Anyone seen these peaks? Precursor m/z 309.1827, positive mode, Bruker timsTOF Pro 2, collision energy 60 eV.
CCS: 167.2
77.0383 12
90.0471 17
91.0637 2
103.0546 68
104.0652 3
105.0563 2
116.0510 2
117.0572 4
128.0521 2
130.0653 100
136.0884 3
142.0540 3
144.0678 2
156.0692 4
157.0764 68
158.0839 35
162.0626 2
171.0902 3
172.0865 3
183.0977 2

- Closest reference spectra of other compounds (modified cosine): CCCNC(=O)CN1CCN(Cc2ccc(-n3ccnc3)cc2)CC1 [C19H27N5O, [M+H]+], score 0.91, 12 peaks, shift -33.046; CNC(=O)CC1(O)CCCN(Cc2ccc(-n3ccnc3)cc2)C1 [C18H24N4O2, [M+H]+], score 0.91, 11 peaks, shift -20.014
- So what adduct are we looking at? [M+H]+
- Candidate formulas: C17H20N6 (+1.6 ppm), C9H21F5N6 (+2.1 ppm), C16H24N2O4 (+5.9 ppm); 22 CHNOPSFCl formulas within 10 ppm
- From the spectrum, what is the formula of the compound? C17H20N6
- Precursor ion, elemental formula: C17H21N6+
- Identify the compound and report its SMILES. Cc1cc(N2CCN(Cc3nc4ccccc4[nH]3)CC2)ncn1
